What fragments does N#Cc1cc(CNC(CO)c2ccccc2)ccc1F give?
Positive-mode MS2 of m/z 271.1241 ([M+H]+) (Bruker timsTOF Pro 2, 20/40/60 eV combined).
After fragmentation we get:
| m/z | rel. int. |
|---|---|
| 77.039 | 33 |
| 79.055 | 8 |
| 91.055 | 8 |
| 93.070 | 3 |
| 102.034 | 2 |
| 102.047 | 3 |
| 103.055 | 100 |
| 107.030 | 5 |
| 114.034 | 10 |
| 121.065 | 59 |
| 134.041 | 31 |
| 151.067 | 53 |
Collision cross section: 166.6
